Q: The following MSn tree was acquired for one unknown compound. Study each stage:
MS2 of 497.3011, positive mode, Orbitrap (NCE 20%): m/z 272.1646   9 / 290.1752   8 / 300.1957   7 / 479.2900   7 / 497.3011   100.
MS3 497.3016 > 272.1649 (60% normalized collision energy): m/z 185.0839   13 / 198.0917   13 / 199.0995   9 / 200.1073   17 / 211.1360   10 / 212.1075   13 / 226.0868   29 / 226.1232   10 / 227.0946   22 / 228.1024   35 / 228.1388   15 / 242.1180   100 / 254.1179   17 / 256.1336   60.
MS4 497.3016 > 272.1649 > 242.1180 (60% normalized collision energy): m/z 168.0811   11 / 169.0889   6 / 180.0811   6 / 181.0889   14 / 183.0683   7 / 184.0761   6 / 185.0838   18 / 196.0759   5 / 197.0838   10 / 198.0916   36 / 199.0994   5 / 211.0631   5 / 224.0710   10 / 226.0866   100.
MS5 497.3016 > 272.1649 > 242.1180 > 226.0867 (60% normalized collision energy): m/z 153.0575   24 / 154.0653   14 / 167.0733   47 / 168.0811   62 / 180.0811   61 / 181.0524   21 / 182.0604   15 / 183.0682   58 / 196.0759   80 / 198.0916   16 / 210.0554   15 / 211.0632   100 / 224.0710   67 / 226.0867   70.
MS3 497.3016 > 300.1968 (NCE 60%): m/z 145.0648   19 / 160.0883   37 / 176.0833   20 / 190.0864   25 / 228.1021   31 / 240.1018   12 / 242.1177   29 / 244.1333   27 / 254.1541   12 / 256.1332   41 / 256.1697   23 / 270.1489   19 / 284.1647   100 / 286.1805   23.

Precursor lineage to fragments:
C29H41N2O5+ -(C12H19NO3)-> C17H22NO2+ -(C2H6)-> C15H16NO2+ -(CH4)-> C14H12NO2+
C29H41N2O5+ -(C10H15NO3)-> C19H26NO2+
Adduct	[M+H]+
Formula	C29H40N2O5
Class	Alkaloids and derivatives > Emetine alkaloids
Name	challenge-213
Smiles	CCC1C[N+]2([O-])CCc3cc(OC)c(OC)cc3C2CC1CC1NCCc2cc(OC)c(OC)cc21
